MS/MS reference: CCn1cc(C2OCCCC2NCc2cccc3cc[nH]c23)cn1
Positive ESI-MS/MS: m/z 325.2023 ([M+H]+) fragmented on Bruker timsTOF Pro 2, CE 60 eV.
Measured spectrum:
mz,intensity,formula
77.0395,6,C6H5+
103.0554,13,
128.0506,3,C9H6N+
130.0662,100,C9H8N+
Collision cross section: 178.3
